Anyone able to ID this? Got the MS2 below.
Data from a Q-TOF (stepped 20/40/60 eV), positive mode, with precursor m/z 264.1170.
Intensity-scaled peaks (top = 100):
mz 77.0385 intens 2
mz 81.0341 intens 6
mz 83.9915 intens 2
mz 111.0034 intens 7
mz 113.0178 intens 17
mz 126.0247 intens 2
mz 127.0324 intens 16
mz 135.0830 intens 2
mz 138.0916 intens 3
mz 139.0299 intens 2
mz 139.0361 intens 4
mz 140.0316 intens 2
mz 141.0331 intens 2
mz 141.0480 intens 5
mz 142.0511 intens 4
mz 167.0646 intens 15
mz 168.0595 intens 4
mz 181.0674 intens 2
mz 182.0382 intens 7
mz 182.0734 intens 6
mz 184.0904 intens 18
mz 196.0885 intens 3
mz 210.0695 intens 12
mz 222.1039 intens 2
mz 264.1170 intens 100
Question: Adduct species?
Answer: [M+H-CH3OH]+
Question: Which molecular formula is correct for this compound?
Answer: C14H21N3O2S
Question: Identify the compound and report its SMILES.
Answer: COC(C(=O)N1CCCN(c2nccs2)CC1)C1CC1
